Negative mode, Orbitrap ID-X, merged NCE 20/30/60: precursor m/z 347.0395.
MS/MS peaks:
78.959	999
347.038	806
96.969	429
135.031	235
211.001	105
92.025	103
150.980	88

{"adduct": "[M-H]-", "formula": "C10H13N4O8P", "precursor_ion": "C10H12N4O8P-", "diagnostic_ions": "96.969 = dihydrogen phosphate; 78.959 = metaphosphate", "np_class": "Carbohydrates > Nucleosides", "groups": "alcohol; phosphate; imidazole; pyrimidine", "name": "IMP", "smiles": "O=c1nc[nH]c2c1ncn2C1OC(COP(=O)(O)O)C(O)C1O", "reported_from": "Homo sapiens, Caenorhabditis elegans, Escherichia coli"}
